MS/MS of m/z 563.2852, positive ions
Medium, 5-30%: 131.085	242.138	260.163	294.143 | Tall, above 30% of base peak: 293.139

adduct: [2M+Na]+
neutral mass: 270.1481
formula: C15H18N4O
fragments: 131.085 C10H11+
smiles: Cc1cccc(C2(C(=O)NC(C)c3nc[nH]n3)CC2)c1
instrument: Bruker timsTOF Pro 2
collision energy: 60 eV
ccs: 245.6
